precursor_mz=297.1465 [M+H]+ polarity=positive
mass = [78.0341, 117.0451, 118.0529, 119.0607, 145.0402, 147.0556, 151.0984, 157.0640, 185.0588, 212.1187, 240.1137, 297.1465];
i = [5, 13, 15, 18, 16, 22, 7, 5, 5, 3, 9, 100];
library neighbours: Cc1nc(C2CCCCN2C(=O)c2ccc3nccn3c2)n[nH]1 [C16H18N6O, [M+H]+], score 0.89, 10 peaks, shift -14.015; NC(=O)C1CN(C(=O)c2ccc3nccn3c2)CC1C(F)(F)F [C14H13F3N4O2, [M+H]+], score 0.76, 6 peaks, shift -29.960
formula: C15H16N6O
smiles: C1CCCN(C(=O)c2ccc3nccn3c2)C1c1nc[nH]n1
instrument: Bruker timsTOF Pro 2
collision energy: 20/40/60 eV combined
ccs: 171.9
